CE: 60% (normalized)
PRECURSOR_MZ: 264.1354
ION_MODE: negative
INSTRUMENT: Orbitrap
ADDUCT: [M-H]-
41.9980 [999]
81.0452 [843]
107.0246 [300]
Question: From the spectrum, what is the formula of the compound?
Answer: C13H19N3O3
Question: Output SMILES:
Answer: CCC1CC(C(=O)Nc2c[nH]c(C(N)=O)c2)CCO1
Question: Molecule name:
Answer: 4-(2-ethyloxane-4-amido)-1H-pyrrole-2-carboxamide
